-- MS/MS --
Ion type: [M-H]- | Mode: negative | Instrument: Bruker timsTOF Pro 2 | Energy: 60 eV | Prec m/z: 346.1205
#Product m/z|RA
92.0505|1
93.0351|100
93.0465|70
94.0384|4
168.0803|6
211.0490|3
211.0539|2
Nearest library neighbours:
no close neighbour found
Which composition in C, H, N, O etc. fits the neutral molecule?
C20H17N3O3
Identify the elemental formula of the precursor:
C20H16N3O3-
What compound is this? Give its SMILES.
O=C(COc1ccc(C(=O)Nc2ccccn2)cc1)Nc1ccccc1
